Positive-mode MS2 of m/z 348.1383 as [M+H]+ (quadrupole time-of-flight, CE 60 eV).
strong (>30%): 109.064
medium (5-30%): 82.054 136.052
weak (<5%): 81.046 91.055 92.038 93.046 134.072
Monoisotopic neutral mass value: 347.1304. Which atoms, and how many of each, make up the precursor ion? C17H22N3O3S+. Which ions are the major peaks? 136.052 C6H6N3O+, 134.072 C7H8N3+, 93.046 C5H5N2+, 92.038 C5H4N2+, 91.055 C7H7+. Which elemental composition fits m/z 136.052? C6H6N3O+. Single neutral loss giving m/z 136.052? C11H16O2S. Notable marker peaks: 91.055 = benzyl/tropylium. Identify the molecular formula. C17H21N3O3S. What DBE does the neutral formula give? 9. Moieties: amide, aniline nitrogen, sulfonamide, benzene ring, pyridine. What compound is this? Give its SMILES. CC(=O)Nc1ncccc1NS(=O)(=O)c1ccc(CC(C)C)cc1.
